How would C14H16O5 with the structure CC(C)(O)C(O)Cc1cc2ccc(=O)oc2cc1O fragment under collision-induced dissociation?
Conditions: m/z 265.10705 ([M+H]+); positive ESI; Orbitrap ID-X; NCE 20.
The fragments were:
265.10711: 62 (C14H17O5+)
247.09655: 100 (C14H15O4+)
229.08612: 11 (C14H13O3+)
175.03915: 5 (C10H7O3+)
